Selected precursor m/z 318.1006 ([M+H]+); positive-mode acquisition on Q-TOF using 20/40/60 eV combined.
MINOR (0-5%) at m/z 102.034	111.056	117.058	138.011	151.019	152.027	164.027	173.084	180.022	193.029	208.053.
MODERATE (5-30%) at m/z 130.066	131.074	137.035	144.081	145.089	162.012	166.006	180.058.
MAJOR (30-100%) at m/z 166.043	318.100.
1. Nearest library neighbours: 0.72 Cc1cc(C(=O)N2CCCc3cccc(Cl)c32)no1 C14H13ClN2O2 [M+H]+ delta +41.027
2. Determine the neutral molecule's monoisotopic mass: 317.0931
3. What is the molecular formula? C16H16ClN3O2
4. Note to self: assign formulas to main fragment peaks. 166.043 C9H9ClN+, 166.006 C8H5ClNO+, 131.074 C9H9N+
5. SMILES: Cn1nc(C(=O)N2CC(C)(C)c3c(Cl)cccc32)ccc1=O
